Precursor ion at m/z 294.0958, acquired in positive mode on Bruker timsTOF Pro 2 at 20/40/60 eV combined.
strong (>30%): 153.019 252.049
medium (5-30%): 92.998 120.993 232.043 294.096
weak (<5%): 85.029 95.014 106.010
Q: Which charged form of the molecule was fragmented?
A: [M+H]+
Q: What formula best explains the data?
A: C12H14F3NO4
Q: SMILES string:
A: COC(=O)c1coc(C(=O)N(CC(F)(F)F)C(C)C)c1
